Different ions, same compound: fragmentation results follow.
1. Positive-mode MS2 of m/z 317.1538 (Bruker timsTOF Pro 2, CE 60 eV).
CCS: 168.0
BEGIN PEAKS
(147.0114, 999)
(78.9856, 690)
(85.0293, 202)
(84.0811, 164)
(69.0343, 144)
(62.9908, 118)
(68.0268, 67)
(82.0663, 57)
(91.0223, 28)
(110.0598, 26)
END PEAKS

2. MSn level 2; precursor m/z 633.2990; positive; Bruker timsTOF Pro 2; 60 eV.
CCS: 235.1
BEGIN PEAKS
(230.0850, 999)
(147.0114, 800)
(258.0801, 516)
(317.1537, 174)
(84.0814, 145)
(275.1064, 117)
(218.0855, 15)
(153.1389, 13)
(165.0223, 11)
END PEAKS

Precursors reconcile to 316.1465 from 317.1538 as [M+H]+, 316.1459 from 633.2990 as [2M+H]+.
1. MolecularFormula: C14H24N2O4S
2. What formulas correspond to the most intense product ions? from the [M+H]+ precursor, 147.0114 C5H7O3S+, 84.0811 C5H10N+, 78.9856 CH3O2S+, 69.0343 C4H5O+, 62.9908 CH3OS+
3. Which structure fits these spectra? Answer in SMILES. CC(C)N1C(=O)CN(C(=O)C2(S(C)(=O)=O)CC2)CC1(C)C
